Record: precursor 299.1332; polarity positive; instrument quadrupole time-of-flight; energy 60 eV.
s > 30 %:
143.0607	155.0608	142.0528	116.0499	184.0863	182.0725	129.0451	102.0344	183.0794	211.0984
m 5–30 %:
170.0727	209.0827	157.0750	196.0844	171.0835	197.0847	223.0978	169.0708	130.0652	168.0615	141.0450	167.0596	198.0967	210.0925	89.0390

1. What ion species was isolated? [M+H]+
2. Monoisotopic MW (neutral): 298.1252
3. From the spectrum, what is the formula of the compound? C16H18N4S
4. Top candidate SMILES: Cc1cc2nc(N3CCCSCC3)c3ccccc3n2n1
5. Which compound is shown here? 4-{2-methylpyrazolo[1,5-a]quinazolin-5-yl}-1,4-thiazepane
